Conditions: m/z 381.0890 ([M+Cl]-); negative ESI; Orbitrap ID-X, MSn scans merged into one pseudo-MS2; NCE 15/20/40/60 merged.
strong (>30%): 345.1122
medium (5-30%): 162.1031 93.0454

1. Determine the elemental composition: C17H19ClN4O2
2. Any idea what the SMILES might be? c1cc(NC(=O)N2CCN(c3ccncc3)CC2)cc(OC)c1Cl
